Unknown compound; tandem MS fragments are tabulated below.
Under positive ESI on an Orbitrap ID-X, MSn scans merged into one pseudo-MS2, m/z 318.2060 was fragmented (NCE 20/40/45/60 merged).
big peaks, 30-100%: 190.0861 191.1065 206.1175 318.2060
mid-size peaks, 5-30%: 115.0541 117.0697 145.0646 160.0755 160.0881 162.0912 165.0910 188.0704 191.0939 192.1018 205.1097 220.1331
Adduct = [M+H]+
Formula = C19H27NO3
Smiles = COc1cc2c(cc1OC)C1CC(=O)C(CC(C)C)CN1CC2
Name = Tetrabenazine
